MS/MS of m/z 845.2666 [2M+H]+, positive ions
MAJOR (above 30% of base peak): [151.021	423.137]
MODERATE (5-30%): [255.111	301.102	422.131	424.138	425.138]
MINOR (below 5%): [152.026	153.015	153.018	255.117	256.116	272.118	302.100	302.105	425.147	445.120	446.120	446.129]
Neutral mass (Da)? 422.1300
State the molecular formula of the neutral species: C23H22N2O4S
Which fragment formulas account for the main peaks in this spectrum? 423.137 C23H23N2O4S+, 151.021 C8H7OS+
Q: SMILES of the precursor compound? COc1cc(NC(=O)c2cc3c(s2)CCC3)c(OC)cc1NC(=O)c1ccccc1
Instrument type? Bruker timsTOF Pro 2
Which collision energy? 20/40/60 eV combined
CCS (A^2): 286.6
